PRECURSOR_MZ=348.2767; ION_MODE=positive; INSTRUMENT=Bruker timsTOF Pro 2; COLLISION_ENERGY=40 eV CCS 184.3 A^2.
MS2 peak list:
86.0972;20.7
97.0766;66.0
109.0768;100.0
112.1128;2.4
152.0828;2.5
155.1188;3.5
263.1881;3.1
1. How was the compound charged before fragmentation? [M+H]+
2. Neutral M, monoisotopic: 347.2685
3. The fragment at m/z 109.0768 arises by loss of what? C13H25N3O
4. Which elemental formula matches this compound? C19H33N5O
5. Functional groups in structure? tertiary amine; urea; piperidine; pyrazole
6. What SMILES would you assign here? C1CCCN(C2(CNC(=O)NCc3cnn(C)c3C)CCCCC2)C1
7. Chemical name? 3-[(1,5-dimethyl-1H-pyrazol-4-yl)methyl]-1-{[1-(piperidin-1-yl)cyclohexyl]methyl}urea
